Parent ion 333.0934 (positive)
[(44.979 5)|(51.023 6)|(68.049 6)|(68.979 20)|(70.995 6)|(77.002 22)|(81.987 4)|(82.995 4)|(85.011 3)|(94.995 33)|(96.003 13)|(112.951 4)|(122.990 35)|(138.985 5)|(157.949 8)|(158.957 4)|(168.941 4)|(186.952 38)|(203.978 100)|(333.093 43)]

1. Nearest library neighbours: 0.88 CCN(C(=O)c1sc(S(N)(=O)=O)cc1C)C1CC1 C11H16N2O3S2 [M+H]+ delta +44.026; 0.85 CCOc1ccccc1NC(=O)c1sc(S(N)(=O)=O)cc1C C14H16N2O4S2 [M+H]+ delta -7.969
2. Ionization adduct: [M+H]+
3. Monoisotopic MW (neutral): 332.0864
4. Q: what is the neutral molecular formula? C13H20N2O4S2
5. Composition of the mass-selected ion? C13H21N2O4S2+
6. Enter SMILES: c1c(S(N)(=O)=O)sc(C(=O)N(C)CC2CCCOC2)c1C
7. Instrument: Orbitrap ID-X, MSn scans merged into one pseudo-MS2
8. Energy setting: stepped or merged NCE 20/40/45/60
